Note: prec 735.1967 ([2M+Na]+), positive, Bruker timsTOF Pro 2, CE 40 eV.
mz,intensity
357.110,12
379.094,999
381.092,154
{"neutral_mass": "356.1040", "formula": "C18H17ClN4O2"}
